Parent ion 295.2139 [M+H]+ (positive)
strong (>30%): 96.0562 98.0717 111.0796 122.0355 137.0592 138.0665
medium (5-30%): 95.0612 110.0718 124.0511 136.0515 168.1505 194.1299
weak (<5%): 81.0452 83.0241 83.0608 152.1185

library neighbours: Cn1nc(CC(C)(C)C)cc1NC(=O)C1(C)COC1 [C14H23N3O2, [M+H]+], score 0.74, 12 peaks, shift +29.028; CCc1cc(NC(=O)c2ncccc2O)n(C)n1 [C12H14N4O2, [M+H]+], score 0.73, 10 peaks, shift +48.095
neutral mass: 294.2056
candidate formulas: C12H27FN4O3 (-0.3 ppm), C8H26N10S (+1.2 ppm), C15H26N4O2 (+3.6 ppm), C10H27ClN8 (+6.5 ppm); 10 CHNOPSFCl formulas within 10 ppm
formula: C15H26N4O2
fragments: 138.0665 C6H8N3O+; 124.0511 C5H6N3O+; 122.0355 C5H4N3O+; 98.0717 C4H8N3+; 96.0562 C4H6N3+
smiles: C1COC(CNC(=O)Nc2cc(CC(C)(C)C)nn2C)C1
instrument: Bruker timsTOF Pro 2
collision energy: 60 eV
ccs: 176.7
